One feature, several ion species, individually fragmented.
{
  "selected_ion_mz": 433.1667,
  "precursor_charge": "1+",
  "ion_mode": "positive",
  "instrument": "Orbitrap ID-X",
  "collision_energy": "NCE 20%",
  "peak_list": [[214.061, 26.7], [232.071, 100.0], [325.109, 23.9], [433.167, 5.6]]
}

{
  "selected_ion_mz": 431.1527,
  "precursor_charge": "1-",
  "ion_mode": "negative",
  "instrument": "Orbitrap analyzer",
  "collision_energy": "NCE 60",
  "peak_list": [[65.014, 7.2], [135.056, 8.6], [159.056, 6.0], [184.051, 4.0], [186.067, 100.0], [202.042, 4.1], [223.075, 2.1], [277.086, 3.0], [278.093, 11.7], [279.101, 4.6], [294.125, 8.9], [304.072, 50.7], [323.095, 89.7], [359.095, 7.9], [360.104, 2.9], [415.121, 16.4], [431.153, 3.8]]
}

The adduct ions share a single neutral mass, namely 432.1594 from 433.1667 as [M+H]+, 432.1600 from 431.1527 as [M-H]-.
Candidate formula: C24H21FN4O3. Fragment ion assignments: from the [M-H]- precursor, 415.121 C23H16FN4O3-; 323.095 C17H12FN4O2-; 304.072 C17H10N3O3-; 278.093 C16H12N3O2-; 186.067 C10H8N3O-. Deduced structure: COc1ccc(C2C3=C(CCCC3=O)Nc3c(C(=O)Nc4ccc(F)cc4)cnn32)cc1. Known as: N-(4-FLUOROPHENYL)-9-(4-METHOXYPHENYL)-8-OXO-4H,5H,6H,7H,8H,9H-PYRAZOLO[3,2-B]QUINAZOLINE-3-CARBOXAMIDE.
